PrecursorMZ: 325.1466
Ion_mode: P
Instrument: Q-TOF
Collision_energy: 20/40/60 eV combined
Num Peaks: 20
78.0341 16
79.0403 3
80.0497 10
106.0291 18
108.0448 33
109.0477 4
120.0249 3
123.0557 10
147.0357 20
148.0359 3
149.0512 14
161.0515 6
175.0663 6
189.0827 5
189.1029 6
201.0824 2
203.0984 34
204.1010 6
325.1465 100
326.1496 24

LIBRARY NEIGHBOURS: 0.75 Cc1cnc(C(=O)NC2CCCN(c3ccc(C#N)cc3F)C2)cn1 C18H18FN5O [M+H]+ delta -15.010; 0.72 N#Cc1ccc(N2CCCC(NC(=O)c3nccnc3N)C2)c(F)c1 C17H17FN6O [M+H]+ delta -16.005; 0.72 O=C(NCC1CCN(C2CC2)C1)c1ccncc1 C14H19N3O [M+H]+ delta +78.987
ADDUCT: [M+H]+
NEUTRAL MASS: 324.1386
FORMULA: C18H17FN4O
FRAGMENTS: 203.0984 C12H12FN2+, 149.0512 C8H6FN2+, 147.0357 C8H4FN2+, 123.0557 C6H7N2O+, 108.0448 C6H6NO+, 106.0291 C6H4NO+, 80.0497 C5H6N+, 78.0341 C5H4N+
GROUPS: amide, aniline nitrogen, nitrile, benzene ring, pyridine, piperidine, aryl fluoride
SMILES: N#Cc1ccc(N2CCCC(NC(=O)c3cccnc3)C2)c(F)c1
